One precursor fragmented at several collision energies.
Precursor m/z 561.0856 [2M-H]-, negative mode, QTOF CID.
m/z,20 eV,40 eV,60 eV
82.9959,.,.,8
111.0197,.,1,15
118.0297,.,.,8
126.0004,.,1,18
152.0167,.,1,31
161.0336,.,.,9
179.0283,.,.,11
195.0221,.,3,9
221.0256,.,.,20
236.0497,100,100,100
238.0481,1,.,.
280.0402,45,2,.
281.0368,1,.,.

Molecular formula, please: C11H11N3O4S. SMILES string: Cc1noc(C(C)NC(=O)c2ccc(C(=O)O)s2)n1.
